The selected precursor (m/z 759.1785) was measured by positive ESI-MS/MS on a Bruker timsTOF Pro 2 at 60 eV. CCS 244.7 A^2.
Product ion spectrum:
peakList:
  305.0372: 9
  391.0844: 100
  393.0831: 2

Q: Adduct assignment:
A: [2M+Na]+
Q: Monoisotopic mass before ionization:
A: 368.0943
Q: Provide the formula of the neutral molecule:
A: C18H16N4O3S
Q: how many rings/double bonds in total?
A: 13
